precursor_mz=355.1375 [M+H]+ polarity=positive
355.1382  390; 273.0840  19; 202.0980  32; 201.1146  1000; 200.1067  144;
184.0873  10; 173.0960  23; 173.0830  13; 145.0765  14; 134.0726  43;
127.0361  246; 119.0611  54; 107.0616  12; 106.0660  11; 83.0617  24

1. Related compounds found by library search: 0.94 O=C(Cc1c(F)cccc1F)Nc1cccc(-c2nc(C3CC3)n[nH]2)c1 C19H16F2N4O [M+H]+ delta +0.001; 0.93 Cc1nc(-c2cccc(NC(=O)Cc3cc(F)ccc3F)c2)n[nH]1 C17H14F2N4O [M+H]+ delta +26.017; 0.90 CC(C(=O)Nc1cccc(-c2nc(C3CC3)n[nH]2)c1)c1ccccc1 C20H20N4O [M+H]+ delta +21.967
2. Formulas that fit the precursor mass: C18H23FO4S (+0.3 ppm), C19H16F2N4O (+2.8 ppm), C13H18N6O6 (+4.1 ppm), C13H21ClF2N4O3 (+9.0 ppm), C11H23ClF4N4S (+9.6 ppm); 83 CHNOPSFCl formulas within 10 ppm
3. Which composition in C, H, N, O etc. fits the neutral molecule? C19H16F2N4O
4. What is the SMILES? O=C(Cc1ccc(F)cc1F)Nc1cccc(-c2nc(C3CC3)n[nH]2)c1
5. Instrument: Bruker timsTOF Pro 2
6. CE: 40 eV
7. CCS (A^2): 192.3
